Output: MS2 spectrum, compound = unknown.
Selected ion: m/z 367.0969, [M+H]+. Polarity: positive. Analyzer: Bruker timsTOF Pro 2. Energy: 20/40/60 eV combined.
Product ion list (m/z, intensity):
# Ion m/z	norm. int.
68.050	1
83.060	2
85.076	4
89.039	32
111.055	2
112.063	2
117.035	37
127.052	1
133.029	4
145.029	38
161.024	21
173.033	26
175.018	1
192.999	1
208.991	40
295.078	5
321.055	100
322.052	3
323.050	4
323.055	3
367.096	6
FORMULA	C16H18N2O6S
NAME	ethyl 4-[(2-oxo-2H-chromen-6-yl)sulfonyl]piperazine-1-carboxylate
SMILES	CCOC(=O)N1CCN(S(=O)(=O)c2ccc3oc(=O)ccc3c2)CC1
